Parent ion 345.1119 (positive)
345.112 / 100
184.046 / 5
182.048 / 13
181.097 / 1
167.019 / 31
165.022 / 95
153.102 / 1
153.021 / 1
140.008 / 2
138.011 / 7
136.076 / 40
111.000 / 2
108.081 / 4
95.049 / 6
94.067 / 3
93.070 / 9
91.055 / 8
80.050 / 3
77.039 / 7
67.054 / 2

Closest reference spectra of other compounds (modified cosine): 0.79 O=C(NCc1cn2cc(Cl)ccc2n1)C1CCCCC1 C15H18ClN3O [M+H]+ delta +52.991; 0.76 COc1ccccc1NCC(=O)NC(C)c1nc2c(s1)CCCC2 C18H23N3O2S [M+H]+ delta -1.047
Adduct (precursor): [M+H]+
Empirical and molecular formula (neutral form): C17H17ClN4O2
What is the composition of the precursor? C17H18ClN4O2+
What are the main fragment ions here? 182.048 C8H9ClN3+, 165.022 C8H6ClN2+, 136.076 C8H10NO+, 108.081 C7H10N+, 95.049 C6H7O+, 93.070 C7H9+, 91.055 C7H7+, 77.039 C6H5+
Identify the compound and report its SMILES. O=C1NC2(C(=O)NCc3nc4cc(Cl)ccc4[nH]3)CC3CC1C2C3
Instrument: Bruker timsTOF Pro 2
Energy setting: stepped 20/40/60 eV
CCS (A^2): 188.0
